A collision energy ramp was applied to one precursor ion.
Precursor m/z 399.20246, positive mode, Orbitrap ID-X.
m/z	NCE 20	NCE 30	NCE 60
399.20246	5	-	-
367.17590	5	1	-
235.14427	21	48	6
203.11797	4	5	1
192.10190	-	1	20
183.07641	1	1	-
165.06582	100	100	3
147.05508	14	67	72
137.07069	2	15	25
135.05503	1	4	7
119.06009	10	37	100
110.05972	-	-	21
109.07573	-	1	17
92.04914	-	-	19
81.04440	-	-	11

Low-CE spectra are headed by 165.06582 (C8H9N2O2+); high-CE spectra are headed by 119.06009 (C7H7N2+).
ADDUCT	[M+H]+
FRAGMENTS	235.14427 C13H19N2O2+; 192.10190 C11H14NO2+; 165.06582 C8H9N2O2+; 147.05508 C8H7N2O+; 137.07069 C7H9N2O+; 119.06009 C7H7N2+; 110.05972 C6H8NO+; 109.07573 C6H9N2+
FORMULA	C21H26N4O4
SMILES	COC(=O)c1ccc(N2CCN(C(=O)c3cn[nH]c3C3CCCO3)C(C)C2)cc1
